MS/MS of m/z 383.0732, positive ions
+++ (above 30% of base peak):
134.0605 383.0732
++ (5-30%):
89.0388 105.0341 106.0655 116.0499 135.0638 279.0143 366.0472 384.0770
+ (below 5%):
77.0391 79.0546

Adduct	[M+H]+
Candidate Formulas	C15H16FN4O3PS (-1.4 ppm), C13H19O11P (-1.5 ppm), C18H17Cl2FN2O2 (+2.1 ppm), C14H12F6N4S (-7.2 ppm), C13H19ClF4O4S (+8.0 ppm); 198 CHNOPSFCl formulas within 10 ppm
Formula	C18H17Cl2FN2O2
Smiles	C(N)c1ccc(C(=O)N2CCOC(c3cc(F)c(Cl)cc3Cl)C2)cc1
Instrument	Bruker timsTOF Pro 2
Collision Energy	20/40/60 eV combined
Ccs	187.3
